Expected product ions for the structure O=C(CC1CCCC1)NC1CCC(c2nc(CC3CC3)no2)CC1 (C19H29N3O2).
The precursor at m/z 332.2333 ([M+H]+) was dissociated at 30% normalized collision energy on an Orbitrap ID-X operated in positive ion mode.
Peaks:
STRONG, 30-100% | 222.1602 [C12H20N3O+] / 205.1337 [C12H17N2O+] / 83.0854 [C6H11+]
MEDIUM, 5-30% | 128.1069 [C7H14NO+] / 126.0913 [C7H12NO+] / 111.0804 [C7H11O+] / 97.0760 [C5H9N2+] / 81.0698 [C6H9+]
